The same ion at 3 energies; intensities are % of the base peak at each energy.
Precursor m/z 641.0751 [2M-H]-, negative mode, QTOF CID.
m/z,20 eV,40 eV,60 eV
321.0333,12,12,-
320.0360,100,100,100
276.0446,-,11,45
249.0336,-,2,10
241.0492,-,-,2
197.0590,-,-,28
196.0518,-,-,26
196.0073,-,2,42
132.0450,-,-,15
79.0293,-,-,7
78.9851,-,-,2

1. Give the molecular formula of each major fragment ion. 276.0446 C12H10N3O3S-, 196.0518 C11H6N3O-, 196.0073 C8H6NO3S-
2. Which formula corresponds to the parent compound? C13H11N3O5S
3. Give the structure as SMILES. CS(=O)(=O)c1cc(NC(=O)c2cncnc2)cc(C(=O)O)c1
